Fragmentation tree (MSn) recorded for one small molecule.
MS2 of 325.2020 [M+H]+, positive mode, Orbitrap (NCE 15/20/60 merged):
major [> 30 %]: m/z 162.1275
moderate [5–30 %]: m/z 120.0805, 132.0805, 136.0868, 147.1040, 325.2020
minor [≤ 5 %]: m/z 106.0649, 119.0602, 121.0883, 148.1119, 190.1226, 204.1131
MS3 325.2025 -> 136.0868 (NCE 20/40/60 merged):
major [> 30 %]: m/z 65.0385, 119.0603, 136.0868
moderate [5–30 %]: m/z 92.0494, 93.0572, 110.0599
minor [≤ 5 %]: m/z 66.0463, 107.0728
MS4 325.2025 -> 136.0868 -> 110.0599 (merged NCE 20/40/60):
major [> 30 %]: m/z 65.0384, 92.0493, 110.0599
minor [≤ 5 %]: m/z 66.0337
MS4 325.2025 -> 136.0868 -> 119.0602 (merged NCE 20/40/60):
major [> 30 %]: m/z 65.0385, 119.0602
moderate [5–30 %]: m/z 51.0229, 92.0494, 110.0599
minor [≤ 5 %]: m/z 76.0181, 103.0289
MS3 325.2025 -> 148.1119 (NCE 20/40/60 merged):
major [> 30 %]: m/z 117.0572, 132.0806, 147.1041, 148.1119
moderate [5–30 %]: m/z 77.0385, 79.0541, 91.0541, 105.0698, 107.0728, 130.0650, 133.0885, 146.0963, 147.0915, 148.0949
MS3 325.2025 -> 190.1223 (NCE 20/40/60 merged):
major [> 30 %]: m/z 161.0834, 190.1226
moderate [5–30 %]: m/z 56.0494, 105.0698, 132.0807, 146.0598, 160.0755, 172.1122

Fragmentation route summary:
C19H25N4O+ -(C12H15NO)-> C7H10N3+ -(H3N)-> C7H7N2+
C19H25N4O+ -(C9H11N3O)-> C10H14N+
C19H25N4O+ -(C7H9N3)-> C12H16NO+
{"formula": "C19H24N4O", "name": "2-(2,4-dimethylanilino)-N'-[(6-methyl-2-pyridinyl)methylene]butanohydrazide", "smiles": "n1c(C)cccc1C=NNC(=O)C(CC)Nc1ccc(C)cc1C"}
